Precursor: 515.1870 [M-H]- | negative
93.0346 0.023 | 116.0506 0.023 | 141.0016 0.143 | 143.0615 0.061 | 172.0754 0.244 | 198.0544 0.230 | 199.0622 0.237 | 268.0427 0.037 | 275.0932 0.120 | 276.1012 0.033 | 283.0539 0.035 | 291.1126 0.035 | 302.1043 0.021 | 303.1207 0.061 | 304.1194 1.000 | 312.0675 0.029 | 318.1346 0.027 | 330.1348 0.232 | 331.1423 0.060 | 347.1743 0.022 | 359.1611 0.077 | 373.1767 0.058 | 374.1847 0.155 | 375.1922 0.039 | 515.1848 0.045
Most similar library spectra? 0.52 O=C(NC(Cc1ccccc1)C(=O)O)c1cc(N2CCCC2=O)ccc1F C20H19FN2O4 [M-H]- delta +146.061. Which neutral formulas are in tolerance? C27H28N6O3S (-0.2 ppm), C20H33F4N4O3PS (-0.8 ppm), C19H38ClN4O6PS (+0.9 ppm), C20H31ClFN8O3P (+2.6 ppm), C23H30F2N2O9 (+4.5 ppm); 201 CHNOPSFCl formulas within 5 ppm. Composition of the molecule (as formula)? C27H28N6O3S. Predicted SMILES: c1cc(N2CCN(C)CC2)ccc1C(=O)Nc1cc(-c2cccc(NS(=O)(=O)c3ccccc3)c2)[nH]n1. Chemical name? bpr1j-097. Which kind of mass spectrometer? Orbitrap ID-X. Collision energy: 60% (normalized).
